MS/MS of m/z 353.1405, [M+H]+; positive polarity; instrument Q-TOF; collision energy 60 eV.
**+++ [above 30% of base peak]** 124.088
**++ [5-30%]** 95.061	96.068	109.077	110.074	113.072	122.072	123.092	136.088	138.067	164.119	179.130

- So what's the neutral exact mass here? 352.1318
- Which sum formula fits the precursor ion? C14H21N6O3S+
- Label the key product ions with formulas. 136.088 C7H10N3+, 124.088 C6H10N3+, 123.092 C7H11N2+
- Calculated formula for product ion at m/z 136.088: C7H10N3+
- What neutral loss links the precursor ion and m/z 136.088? C7H11N3O3S
- Formula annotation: C14H20N6O3S
- Note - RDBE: 8
- Groups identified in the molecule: lactam, sulfonamide, pyrazole
- Output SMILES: Cc1cc(N2CCCC(NS(=O)(=O)c3ccnn3C)C2=O)n(C)n1
- Can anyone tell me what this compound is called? N-[1-(1,3-dimethyl-1H-pyrazol-5-yl)-2-oxopiperidin-3-yl]-1-methyl-1H-pyrazole-5-sulfonamide
